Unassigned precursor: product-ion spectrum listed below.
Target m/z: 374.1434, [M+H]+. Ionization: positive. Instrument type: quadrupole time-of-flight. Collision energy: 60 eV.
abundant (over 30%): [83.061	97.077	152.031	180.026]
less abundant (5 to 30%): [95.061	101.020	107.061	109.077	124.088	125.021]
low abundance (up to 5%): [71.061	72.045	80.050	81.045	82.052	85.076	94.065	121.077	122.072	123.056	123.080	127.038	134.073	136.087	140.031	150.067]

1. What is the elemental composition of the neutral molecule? C18H17F2N5O2
2. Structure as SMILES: Cn1ccnc1C1CNCCN1C(=O)c1cc(-c2cc(F)ccc2F)no1
